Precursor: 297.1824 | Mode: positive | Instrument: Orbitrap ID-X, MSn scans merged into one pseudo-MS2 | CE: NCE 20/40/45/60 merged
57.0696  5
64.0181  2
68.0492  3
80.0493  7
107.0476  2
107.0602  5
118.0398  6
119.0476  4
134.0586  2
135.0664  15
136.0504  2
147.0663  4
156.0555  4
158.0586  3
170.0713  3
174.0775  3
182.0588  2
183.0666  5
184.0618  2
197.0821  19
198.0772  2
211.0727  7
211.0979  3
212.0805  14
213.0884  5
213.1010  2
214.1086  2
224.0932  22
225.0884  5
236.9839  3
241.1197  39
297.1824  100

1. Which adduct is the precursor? [M+H]+
2. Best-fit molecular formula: C16H20N6
3. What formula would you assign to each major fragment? 241.1197 C12H13N6+, 224.0932 C12H10N5+, 212.0805 C10H8N6+, 211.0727 C10H7N6+, 135.0664 C6H7N4+
4. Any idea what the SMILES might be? CC(C)Cn1ncc(Nc2ncnc3[nH]ccc23)c1C1CC1
